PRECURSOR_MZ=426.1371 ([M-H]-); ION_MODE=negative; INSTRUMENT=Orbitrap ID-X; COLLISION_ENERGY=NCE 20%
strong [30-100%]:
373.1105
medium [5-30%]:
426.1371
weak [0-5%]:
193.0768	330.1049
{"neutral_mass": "427.1445", "candidate_formulas": "C24H18FN5O2 (-0.2 ppm), C18H25F4NO4S (+0.8 ppm), C11H20ClF6N9 (+2.2 ppm), C12H21F3N9O3P (-3.1 ppm), C18H28F3NO3S2 (-4.4 ppm); 90 CHNOPSFCl formulas within 5 ppm", "formula": "C24H18FN5O2", "precursor_ion": "C24H17FN5O2-", "rdbe": "18", "groups": "amide, nitrile, benzene ring, pyrazole, aryl fluoride", "smiles": "N(C(=O)c1cn(CCC#N)nc1-c1cccc2ccccc12)c1ccc(F)c(C(N)=O)c1"}
